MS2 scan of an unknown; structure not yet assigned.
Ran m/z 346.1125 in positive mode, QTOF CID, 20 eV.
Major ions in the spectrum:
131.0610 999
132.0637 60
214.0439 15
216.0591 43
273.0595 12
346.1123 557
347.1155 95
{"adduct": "[M+H]+", "neutral_mass": "345.1044", "precursor_ion": "C18H18ClFN3O+", "formula": "C18H17ClFN3O", "rdbe": "11", "groups": "tertiary amine; benzene ring; morpholine; pyrazole; aryl fluoride; aryl chloride", "smiles": "Fc1ccc(C2CN(Cc3ccc4cn[nH]c4c3)CCO2)c(Cl)c1"}
